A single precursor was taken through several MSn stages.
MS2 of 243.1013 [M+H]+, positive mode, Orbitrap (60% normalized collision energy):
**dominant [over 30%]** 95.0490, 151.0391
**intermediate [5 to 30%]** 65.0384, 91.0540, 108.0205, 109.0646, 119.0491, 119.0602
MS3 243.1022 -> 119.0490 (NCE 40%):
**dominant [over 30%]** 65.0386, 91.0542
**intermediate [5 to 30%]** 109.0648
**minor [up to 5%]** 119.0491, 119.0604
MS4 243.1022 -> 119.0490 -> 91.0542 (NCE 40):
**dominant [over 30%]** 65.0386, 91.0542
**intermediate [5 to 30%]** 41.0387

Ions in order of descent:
C15H15O3+ -(C7H8O2)-> C8H7O+ -(CO)-> C7H7+
{"formula": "C15H14O3", "smiles": "COc1ccc(C(=O)c2ccc(C)cc2)c(O)c1", "name": "Mexenone"}
